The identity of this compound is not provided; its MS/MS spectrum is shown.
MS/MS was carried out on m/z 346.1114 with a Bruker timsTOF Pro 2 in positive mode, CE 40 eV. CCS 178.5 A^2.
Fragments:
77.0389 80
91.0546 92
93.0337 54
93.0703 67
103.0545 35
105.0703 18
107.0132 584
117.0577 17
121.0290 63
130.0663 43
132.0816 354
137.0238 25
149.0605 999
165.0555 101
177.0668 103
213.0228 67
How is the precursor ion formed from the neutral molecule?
[M+H]+
Molecule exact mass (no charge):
345.1035
Write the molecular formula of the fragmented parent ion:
C18H20NO4S+
What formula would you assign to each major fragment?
149.0605 C9H9O2+, 132.0816 C9H10N+, 107.0132 C6H3O2+, 91.0546 C7H7+, 77.0389 C6H5+
What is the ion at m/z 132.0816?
C9H10N+
The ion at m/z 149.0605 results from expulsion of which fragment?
C9H11NO2S
Any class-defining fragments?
91.0546 = benzyl/tropylium, 77.0389 = phenyl
Deduce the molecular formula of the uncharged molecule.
C18H19NO4S
From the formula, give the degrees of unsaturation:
10
Which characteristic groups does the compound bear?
sulfonamide, benzene ring
Suggested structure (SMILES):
c1ccc2c(c1)CCN(S(=O)(=O)c1ccc3c(c1)OCCCO3)C2
Common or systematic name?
2-(3,4-dihydro-2H-1,5-benzodioxepine-7-sulfonyl)-1,2,3,4-tetrahydroisoquinoline
